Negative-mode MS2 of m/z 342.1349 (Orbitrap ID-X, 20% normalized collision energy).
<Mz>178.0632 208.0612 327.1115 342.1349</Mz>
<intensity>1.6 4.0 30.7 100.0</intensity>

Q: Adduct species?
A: [M-H]-
Q: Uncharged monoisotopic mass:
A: 343.1420
Q: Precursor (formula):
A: C19H20NO5-
Q: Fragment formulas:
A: 327.1115 C18H17NO5-, 208.0612 C10H10NO4-
Q: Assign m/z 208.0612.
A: C10H10NO4-
Q: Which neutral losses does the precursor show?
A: CH3 (a methyl radical) to 327.1115
Q: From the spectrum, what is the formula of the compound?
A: C19H21NO5
Q: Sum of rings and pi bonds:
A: 10
Q: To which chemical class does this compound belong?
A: Cinnamic acids and derivatives
Q: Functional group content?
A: amide; phenol; methoxy; benzene ring
Q: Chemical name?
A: N-Trans-Sinapoyltyramine
Q: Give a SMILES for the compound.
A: COc1cc(C=CC(=O)NCCc2ccc(O)cc2)cc(OC)c1O
